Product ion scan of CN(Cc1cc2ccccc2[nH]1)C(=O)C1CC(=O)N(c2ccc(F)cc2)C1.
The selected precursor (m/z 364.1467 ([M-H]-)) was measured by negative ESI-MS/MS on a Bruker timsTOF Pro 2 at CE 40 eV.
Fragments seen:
dominant (30-100%): m/z 112.0401 [C5H6NO2-]
intermediate (5-30%): m/z 159.0929 [C10H11N2-]; 124.0399 [C6H6NO2-]; 84.0439 [C4H6NO-]
minor (0-5%): m/z 110.0388
Ion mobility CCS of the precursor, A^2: 209.0
